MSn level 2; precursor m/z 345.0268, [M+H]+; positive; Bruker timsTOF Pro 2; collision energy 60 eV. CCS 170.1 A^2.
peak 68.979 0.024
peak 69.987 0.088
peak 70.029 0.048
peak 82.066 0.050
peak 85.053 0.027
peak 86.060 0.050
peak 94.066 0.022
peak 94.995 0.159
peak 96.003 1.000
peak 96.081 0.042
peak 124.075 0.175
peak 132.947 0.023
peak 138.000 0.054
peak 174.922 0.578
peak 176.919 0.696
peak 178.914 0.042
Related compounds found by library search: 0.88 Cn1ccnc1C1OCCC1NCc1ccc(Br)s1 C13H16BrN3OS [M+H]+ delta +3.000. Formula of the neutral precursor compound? C13H17BrN2O2S. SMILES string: C(=O)(NCc1ccc(Br)s1)N1CCOCC1C1CC1.
